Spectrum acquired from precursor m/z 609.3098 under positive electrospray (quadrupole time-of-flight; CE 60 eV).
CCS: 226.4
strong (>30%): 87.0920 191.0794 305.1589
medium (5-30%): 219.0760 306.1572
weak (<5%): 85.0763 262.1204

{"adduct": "[2M+H]+", "formula": "C13H19F3N4O", "fragments": "305.1589 C13H20F3N4O+, 191.0794 C8H10F3N2+, 87.0920 C4H11N2+", "name": "2-[3,5-dimethyl-1-(2,2,2-trifluoroethyl)-1H-pyrazol-4-yl]-1-(piperazin-1-yl)ethan-1-one", "smiles": "FC(F)(F)Cn1nc(C)c(CC(=O)N2CCNCC2)c1C"}
